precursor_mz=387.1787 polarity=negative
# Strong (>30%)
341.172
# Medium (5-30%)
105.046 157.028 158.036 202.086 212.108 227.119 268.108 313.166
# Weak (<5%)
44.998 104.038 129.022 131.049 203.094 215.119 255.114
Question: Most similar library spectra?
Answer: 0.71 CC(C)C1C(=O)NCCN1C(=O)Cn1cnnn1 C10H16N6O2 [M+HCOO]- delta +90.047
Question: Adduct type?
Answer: [M+HCOO]-
Question: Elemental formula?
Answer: C17H22N6O2
Question: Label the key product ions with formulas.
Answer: 341.172 C17H21N6O2-; 158.036 C8H4N3O-; 157.028 C8H3N3O-
Question: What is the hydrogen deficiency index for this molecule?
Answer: 10
Question: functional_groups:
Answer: amide; benzene ring
Question: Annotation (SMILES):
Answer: CN(C)C(=O)c1nnn(-c2ccc(NC(=O)CC3CCCC3)cc2)n1
Question: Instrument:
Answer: Orbitrap ID-X
Question: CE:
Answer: NCE 15/20/60 merged
